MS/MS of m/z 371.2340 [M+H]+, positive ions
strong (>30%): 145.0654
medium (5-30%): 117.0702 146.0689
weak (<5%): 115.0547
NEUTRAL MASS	370.2256
CANDIDATE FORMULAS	C22H30N2O3 (+2.9 ppm), C16H32F2N2O5 (-3.3 ppm), C19H34ClF3O (+4.6 ppm), C27H30O (-7.9 ppm); 43 CHNOPSFCl formulas within 10 ppm
FORMULA	C22H30N2O3
SMILES	CC1CN(C(=O)C2CCN(C(=O)c3ccc4c(c3)CCC4)CC2)CC(C)O1
INSTRUMENT	Bruker timsTOF Pro 2
COLLISION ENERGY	40 eV
CCS	199.4
